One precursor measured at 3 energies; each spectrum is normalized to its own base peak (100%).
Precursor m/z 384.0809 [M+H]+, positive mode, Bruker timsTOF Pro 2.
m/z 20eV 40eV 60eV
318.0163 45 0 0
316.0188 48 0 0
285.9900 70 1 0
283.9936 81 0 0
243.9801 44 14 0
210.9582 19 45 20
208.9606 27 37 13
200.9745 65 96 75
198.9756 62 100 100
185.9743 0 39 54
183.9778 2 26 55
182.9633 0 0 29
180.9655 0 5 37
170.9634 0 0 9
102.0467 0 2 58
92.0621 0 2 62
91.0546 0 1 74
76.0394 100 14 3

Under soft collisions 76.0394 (C2H6NO2+) leads; under hard collisions 198.9756 (C8H8BrO+) leads.
1. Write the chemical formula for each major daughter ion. 316.0188 C12H15BrNO4+, 283.9936 C11H11BrNO3+, 208.9606 C9H6BrO+, 198.9756 C8H8BrO+, 183.9778 C7H7BrN+, 180.9655 C8H6Br+, 91.0546 C7H7+, 76.0394 C2H6NO2+
2. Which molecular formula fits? C17H22BrNO4
3. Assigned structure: COC(=O)CC(NC(=O)COC1CCCC1)c1cccc(Br)c1
4. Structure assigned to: methyl 3-(3-bromophenyl)-3-[2-(cyclopentyloxy)acetamido]propanoate
